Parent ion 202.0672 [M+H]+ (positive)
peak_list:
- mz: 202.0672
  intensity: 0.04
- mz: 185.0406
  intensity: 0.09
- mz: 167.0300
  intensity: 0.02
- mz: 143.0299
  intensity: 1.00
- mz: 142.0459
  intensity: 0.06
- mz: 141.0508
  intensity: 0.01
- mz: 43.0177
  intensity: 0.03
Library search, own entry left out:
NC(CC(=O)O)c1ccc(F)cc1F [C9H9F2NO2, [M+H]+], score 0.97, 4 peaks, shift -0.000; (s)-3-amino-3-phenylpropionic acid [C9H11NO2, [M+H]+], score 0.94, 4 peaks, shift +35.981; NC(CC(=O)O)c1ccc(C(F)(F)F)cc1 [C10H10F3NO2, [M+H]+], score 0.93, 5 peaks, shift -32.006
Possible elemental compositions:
C9H9F2NO2 (-1.1 ppm), C4H10ClF2N5 (+3.2 ppm), C12H8FNO (+4.6 ppm)
Neutral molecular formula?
C9H9F2NO2
Precursor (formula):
C9H10F2NO2+
Assign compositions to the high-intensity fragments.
185.0406 C9H7F2O2+, 142.0459 C7H6F2N+
IHD?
5
Substructures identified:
carboxylic acid, primary amine, benzene ring, aryl fluoride
Translate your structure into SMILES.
NC(CC(=O)O)c1c(F)cccc1F
Compound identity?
(3R)-3-amino-3-(2,6-difluorophenyl)propanoic acid
Which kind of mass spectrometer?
Orbitrap ID-X
Collision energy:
NCE 20
